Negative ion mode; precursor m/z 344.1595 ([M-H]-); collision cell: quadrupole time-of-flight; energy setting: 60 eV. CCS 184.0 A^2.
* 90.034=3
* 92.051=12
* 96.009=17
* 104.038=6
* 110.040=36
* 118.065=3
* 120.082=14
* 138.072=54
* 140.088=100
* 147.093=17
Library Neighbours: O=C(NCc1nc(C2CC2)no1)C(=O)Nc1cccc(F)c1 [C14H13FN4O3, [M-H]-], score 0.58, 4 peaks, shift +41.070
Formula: C16H22F3N3O2
Precursor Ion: C16H21F3N3O2-
Fragments: 140.088 C8H11FN-; 138.072 C8H9FN-; 120.082 C8H10N-
Smiles: O=C(CCc1nc(C2CC2)no1)NC1CCCCC1CC(F)(F)F
